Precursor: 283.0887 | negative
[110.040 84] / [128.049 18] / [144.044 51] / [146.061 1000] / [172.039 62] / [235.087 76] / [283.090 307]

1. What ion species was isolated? [M-H]-
2. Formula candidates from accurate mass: C16H13FN2O2 (-0.5 ppm), C8H15ClF2N6O (-1.5 ppm), C19H12N2O (+3.6 ppm); 32 CHNOPSFCl formulas within 10 ppm
3. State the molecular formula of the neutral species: C16H13FN2O2
4. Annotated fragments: 235.087 C15H11N2O-; 146.061 C9H8NO-; 110.040 C6H5FN-
5. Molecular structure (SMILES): O=C1CC(C(=O)Nc2ccccc2F)c2ccccc2N1
6. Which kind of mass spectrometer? Bruker timsTOF Pro 2
7. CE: 20 eV
8. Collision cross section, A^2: 164.6
